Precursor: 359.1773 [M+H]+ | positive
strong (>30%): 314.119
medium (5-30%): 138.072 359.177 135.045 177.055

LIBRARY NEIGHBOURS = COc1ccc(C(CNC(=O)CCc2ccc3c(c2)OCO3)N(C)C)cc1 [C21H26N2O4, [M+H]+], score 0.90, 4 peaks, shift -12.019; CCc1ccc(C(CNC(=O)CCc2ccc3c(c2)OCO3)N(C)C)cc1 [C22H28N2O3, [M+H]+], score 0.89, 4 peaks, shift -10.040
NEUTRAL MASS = 358.1693
CANDIDATE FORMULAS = C20H23FN2O3 (+2.1 ppm), C23H22N2O2 (+5.3 ppm), C17H25ClF2N4 (-9.9 ppm); 66 CHNOPSFCl formulas within 10 ppm
FORMULA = C20H23FN2O3
FRAGMENTS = 314.119 C18H17FNO3+; 177.055 C10H9O3+; 138.072 C8H9FN+
SMILES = CN(C)C(CNC(=O)CCc1ccc2c(c1)OCO2)c1cccc(F)c1
NAME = 3-(1,3-dioxaindan-5-yl)-N-[2-(dimethylamino)-2-(3-fluorophenyl)ethyl]propanamide
INSTRUMENT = Bruker timsTOF Pro 2
COLLISION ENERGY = 20 eV
CCS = 179.0
